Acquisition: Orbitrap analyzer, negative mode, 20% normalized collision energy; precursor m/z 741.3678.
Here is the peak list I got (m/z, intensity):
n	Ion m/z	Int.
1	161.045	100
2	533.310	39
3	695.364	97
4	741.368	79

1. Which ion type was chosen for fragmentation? [M+HCOO]-
2. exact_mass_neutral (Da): 696.3721
3. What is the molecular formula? C36H56O13
4. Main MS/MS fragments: 695.364 C36H55O13-, 533.310 C30H45O8-, 161.045 C6H9O5-
5. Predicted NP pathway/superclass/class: Terpenoids > Steroids > Cardenolides
6. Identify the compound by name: Periplocin
7. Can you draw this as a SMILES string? COC1CC(OC2CCC3(C)C4CCC5(C)C(C6=CC(=O)OC6)CCC5(O)C4CCC3(O)C2)OC(C)C1OC1OC(CO)C(O)C(O)C1O
